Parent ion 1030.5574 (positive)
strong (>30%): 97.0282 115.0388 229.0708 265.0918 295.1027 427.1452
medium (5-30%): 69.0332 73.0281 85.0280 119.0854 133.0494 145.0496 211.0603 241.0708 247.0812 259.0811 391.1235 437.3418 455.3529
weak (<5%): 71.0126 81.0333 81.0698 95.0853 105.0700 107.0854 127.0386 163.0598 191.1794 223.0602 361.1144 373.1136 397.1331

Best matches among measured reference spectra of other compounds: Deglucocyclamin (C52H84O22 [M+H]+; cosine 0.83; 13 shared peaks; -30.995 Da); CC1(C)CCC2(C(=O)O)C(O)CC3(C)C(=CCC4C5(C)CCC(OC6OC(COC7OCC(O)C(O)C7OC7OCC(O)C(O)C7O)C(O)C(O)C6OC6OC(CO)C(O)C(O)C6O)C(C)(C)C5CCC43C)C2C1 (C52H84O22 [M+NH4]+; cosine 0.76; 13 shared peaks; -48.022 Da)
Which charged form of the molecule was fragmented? [M+NH4]+
Monoisotopic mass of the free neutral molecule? 1012.5243
Formula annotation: C51H80O20
Peak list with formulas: 437.3418 C30H45O2+, 295.1027 C11H19O9+, 265.0918 C10H17O8+, 229.0708 C10H13O6+, 115.0388 C5H7O3+, 97.0282 C5H5O2+, 73.0281 C3H5O2+, 69.0332 C4H5O+
Rings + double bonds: 12
Identify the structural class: Terpene glycosides
Does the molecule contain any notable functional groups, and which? carboxylic acid, alcohol, glycoside
SMILES: C=C1CCC2(C(=O)O)CCC3(C)C(=CCC4C5(C)CCC(OC6OC(COC7OCC(O)C(OC8OCC(O)C(O)C8O)C7O)C(OC7OCC(O)C(O)C7O)C(O)C6O)C(C)(C)C5CCC43C)C2C1C
MS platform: Orbitrap ID-X
Which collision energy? merged NCE 15/20/60
